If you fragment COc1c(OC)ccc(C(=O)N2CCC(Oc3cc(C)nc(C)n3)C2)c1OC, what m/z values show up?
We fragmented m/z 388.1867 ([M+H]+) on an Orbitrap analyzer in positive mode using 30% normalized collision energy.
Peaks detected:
mass:125.0707, intensity:26 / mass:195.0650, intensity:100 / mass:264.1230, intensity:8
